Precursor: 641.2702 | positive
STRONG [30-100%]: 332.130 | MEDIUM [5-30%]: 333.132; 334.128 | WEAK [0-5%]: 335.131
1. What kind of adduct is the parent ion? [2M+Na]+
2. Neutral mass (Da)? 309.1399
3. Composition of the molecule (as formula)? C16H23NO3S
4. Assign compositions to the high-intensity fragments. 332.130 C16H23NNaO3S+
5. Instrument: Bruker timsTOF Pro 2
6. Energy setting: stepped 20/40/60 eV
7. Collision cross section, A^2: 259.6
